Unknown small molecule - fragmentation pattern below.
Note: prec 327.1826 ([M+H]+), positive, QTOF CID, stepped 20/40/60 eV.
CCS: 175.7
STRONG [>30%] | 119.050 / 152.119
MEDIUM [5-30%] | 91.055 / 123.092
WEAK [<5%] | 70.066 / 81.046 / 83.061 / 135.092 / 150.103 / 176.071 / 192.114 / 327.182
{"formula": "C18H22N4O2", "groups": "amide, benzene ring, piperidine, pyrazole", "smiles": "Cc1ccccc1C(=O)NCC(=O)N1CCCC(c2ccn[nH]2)C1"}
